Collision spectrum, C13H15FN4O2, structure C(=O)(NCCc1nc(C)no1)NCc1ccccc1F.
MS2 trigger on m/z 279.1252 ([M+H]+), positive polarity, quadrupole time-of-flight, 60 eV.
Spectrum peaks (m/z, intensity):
strong (>30%): 109.045
medium (5-30%): 83.029 99.056
weak (<5%): 89.039 111.057
